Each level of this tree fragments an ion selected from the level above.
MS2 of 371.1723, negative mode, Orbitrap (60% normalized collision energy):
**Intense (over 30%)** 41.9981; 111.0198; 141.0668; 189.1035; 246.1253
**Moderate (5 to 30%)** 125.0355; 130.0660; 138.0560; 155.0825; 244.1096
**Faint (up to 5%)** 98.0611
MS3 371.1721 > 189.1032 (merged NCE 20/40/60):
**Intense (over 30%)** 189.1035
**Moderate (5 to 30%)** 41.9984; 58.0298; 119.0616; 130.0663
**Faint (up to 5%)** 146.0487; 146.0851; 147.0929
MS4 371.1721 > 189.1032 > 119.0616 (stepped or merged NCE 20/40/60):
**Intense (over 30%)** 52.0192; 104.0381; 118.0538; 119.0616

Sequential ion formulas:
C19H23N4O4- -(C8H10N2O3)-> C11H13N2O- -(C4H6O)-> C7H7N2-
{"adduct": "[M-H]-", "formula": "C19H24N4O4", "smiles": "CCC1(C)NC(=O)N(CC(=O)Nc2ccc3c(c2)CCCN3C(C)=O)C1=O"}
